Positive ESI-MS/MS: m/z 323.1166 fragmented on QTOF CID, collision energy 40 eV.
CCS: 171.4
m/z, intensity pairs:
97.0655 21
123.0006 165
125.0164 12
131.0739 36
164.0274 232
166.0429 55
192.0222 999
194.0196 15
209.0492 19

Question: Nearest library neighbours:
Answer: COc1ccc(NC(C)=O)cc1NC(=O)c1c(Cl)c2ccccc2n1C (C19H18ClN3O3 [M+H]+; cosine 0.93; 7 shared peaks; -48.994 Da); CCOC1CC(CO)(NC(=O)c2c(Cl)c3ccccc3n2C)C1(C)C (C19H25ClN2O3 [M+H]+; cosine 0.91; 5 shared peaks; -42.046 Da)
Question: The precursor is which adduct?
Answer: [M+H]+
Question: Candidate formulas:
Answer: C13H20ClFN2O4 (-0.7 ppm), C16H19ClN2O3 (+2.8 ppm), C14H15FN4O4 (+4.9 ppm), C11H21F3O5S (+9.8 ppm); 62 CHNOPSFCl formulas within 10 ppm
Question: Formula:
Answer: C16H19ClN2O3
Question: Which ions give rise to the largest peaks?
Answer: 192.0222 C10H7ClNO+, 166.0429 C9H9ClN+, 164.0274 C9H7ClN+
Question: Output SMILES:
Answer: CCC(C)(CC(=O)O)NC(=O)c1c(Cl)c2ccccc2n1C
